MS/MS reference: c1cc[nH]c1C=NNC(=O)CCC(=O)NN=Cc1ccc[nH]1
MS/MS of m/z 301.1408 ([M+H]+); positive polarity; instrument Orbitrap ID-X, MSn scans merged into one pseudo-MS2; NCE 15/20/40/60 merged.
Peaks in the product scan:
#1 66.0337,21 "C4H4N+"
#2 68.0493,7 "C4H6N+"
#3 93.0446,86 "C5H5N2+"
#4 110.0713,24 "C5H8N3+"
#5 174.0663,16 "C9H8N3O+"
#6 192.0768,100 "C9H10N3O2+"
